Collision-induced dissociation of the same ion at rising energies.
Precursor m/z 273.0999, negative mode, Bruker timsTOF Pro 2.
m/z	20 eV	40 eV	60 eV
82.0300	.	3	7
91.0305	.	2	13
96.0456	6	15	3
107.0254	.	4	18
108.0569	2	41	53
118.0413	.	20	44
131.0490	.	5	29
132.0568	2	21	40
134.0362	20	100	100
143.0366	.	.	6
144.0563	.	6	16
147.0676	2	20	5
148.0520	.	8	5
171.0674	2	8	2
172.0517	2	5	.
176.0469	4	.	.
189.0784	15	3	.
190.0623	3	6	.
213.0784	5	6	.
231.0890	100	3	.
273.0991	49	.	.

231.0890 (C11H11N4O2-) rules the low-energy spectrum, and 134.0362 (C6H4N3O-) rules the high-energy one.
How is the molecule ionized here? [M-H]-. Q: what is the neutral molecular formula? C13H14N4O3. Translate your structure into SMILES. O=C(Nc1ncccc1NC(C)=O)c1c(C)noc1C. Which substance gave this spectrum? N-(3-acetamidopyridin-2-yl)-3,5-dimethyl-1,2-oxazole-4-carboxamide.
